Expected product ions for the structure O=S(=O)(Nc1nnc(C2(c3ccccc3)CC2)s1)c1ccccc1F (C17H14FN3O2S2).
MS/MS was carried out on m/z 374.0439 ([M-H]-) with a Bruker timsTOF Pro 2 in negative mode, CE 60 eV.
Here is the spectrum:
Peak m/z: 75.0236 95.0298 103.9680 111.0250 115.0307 135.0363 142.0405 148.0097 153.9961 158.9910 198.9977
Intensity: 26 215 262 58 125 325 24 79 21 39 999
assignment: [C6H3-] [C6H4F-] - - - - - - [C6H4NO2S-] - -
CCS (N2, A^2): 186.4
